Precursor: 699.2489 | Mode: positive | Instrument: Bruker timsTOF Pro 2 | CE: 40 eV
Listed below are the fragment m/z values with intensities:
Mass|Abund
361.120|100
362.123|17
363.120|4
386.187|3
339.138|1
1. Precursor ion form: [2M+Na]+
2. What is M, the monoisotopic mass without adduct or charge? 338.1300
3. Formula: C16H22N2O4S
